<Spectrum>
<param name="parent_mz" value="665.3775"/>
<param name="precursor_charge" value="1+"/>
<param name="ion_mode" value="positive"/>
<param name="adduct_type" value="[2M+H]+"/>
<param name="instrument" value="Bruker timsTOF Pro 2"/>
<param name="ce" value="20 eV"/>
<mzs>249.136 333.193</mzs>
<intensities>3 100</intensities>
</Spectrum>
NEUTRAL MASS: 332.1848
FORMULA: C17H24N4O3
RDBE: 8
NAME: rac-(5R,7S)-N-(2-cyanoethyl)-5,7-dimethyl-N-(oxan-4-yl)-1H,4H,5H,7H-pyrano[3,4-c]pyrazole-3-carboxamide
SMILES: CC1Cc2c(C(=O)N(CCC#N)C3CCOCC3)n[nH]c2C(C)O1
